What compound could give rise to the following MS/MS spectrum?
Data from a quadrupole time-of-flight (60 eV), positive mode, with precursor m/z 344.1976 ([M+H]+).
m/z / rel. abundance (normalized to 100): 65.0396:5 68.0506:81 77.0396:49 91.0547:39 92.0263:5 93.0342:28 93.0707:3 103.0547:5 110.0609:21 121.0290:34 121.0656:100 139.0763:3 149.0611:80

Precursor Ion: C19H26N3O3+
Fragments: 149.0611 C9H9O2+; 121.0656 C8H9O+; 68.0506 C4H6N+
Formula: C19H25N3O3
Rdbe: 9
Groups: amide; tertiary amine; benzene ring; piperazine
Smiles: CCOc1cccc(C(=O)N2CCN(Cc3c(C)noc3C)CC2)c1
